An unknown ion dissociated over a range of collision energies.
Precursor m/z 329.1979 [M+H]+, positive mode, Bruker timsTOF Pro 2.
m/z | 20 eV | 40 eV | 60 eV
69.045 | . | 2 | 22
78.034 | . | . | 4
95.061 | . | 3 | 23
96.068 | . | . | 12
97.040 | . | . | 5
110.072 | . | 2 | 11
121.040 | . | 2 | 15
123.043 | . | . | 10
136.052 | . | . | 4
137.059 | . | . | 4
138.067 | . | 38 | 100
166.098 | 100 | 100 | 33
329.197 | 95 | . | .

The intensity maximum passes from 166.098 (C8H12N3O+) at low energy to 138.067 (C6H8N3O+) at high energy.
FORMULA	C18H24N4O2
SMILES	CCn1nc(C)c(NC(=O)C(=O)Nc2c(C)cc(C)cc2C)c1C
